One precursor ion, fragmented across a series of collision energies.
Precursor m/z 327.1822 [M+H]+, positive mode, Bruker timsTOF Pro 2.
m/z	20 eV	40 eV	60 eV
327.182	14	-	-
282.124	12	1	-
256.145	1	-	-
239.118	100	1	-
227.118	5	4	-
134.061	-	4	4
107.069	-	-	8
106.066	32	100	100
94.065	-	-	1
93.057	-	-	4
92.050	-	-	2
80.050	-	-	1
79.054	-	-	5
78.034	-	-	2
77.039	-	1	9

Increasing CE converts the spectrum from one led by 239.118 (C15H15N2O+) to one led by 106.066 (C7H8N+).
{"formula": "C18H22N4O2", "smiles": "CCNC(=O)NCc1ccc(NC(=O)CCc2cccnc2)cc1"}
